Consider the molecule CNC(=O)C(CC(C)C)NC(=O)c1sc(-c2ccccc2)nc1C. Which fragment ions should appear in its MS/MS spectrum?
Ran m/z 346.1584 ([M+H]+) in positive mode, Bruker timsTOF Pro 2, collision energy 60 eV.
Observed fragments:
masses <- c(70.9959, 77.0394, 98.9904, 104.0502, 121.0113, 174.0379, 176.0538, 202.0329)
heights <- c(0.03, 0.02, 0.03, 0.42, 1.00, 0.14, 0.17, 0.16)
label <- c(NA, "C6H5+", NA, NA, NA, "C10H8NS+", "C10H10NS+", "C11H8NOS+")
CCS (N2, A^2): 191.0
